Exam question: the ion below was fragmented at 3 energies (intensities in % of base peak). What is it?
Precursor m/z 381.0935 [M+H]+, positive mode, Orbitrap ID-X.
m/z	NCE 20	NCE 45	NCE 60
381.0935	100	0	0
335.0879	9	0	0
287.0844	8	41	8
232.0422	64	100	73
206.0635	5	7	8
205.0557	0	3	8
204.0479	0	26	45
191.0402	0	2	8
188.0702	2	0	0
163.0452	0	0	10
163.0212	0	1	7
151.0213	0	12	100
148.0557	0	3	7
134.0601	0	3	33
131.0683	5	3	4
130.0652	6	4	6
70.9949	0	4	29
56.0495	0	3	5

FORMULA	C17H20N2O4S2
CLASS	Amino acids, peptides, and analogues
SMILES	COc1cccc(-c2nc(C)c(C(=O)NC(CCSC)C(=O)O)s2)c1
NAME	(2S)-2-[[2-(3-methoxyphenyl)-4-methyl-1,3-thiazole-5-carbonyl]amino]-4-methylsulfanylbutanoic acid
